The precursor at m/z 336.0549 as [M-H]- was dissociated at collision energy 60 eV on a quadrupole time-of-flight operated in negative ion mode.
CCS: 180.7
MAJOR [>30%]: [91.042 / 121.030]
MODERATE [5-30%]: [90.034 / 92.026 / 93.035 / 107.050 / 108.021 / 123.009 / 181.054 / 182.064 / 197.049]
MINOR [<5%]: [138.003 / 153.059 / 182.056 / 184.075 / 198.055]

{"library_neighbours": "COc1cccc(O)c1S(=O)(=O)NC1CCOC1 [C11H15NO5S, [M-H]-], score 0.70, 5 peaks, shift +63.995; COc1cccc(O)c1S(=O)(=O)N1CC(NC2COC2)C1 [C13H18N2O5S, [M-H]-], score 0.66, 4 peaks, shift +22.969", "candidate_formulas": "C15H15NO6S (+0.5 ppm), C10H13ClF5N3O2 (+1.6 ppm), C14H18Cl2FNO3 (-7.7 ppm); 91 CHNOPSFCl formulas within 10 ppm", "formula": "C15H15NO6S", "fragments": "121.030 C7H5O2-, 107.050 C7H7O-, 93.035 C6H5O-, 92.026 C6H4O-, 90.034 C6H4N-", "smiles": "COc1cccc(OC)c1S(=O)(=O)Nc1cccc(C(=O)O)c1", "name": "3-(2,6-dimethoxybenzenesulfonamido)benzoic acid"}
